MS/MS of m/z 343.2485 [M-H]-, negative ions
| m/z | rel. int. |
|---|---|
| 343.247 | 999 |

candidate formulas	C19H36O5 (-1.4 ppm), C15H32F4N4 (-1.5 ppm), C20H37FOS (+2.5 ppm), C20H40S2 (-4.0 ppm), C10H30F2N10O (-4.2 ppm); 6 CHNOPSFCl formulas within 5 ppm
formula	C19H36O5
precursor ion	C19H35O5-
instrument	Orbitrap ID-X
collision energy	NCE 20%
